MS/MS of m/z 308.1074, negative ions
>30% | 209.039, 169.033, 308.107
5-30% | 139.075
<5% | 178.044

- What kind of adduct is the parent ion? [M-H]-
- Neutral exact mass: 309.1147
- What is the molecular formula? C14H19N3O3S
- Assign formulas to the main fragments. 169.033 C8H9O2S-
- Groups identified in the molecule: sulfonamide, benzene ring
- What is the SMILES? CCc1ccccc1S(=O)(=O)Nc1nnc(C(C)(C)C)o1
- Instrument: Orbitrap ID-X
- Collision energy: 30% (normalized)
